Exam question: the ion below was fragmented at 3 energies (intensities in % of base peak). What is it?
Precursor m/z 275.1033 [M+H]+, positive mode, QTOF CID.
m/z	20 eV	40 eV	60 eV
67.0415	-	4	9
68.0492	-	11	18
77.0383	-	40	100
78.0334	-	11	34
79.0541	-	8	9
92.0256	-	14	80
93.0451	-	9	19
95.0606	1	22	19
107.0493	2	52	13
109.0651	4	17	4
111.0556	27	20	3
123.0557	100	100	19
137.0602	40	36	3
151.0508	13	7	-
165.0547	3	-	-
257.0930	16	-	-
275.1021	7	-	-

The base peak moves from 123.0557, C6H7N2O+, at the lowest energy to 77.0383, C6H5+, at the highest.
Fragments	257.0930 C14H13N2O3+; 151.0508 C7H7N2O2+; 137.0602 C8H9O2+; 123.0557 C6H7N2O+; 111.0556 C5H7N2O+; 109.0651 C7H9O+; 107.0493 C7H7O+; 95.0606 C5H7N2+
Formula	C14H14N2O4
Smiles	COc1cccc(OCC(=O)Nc2cccnc2O)c1
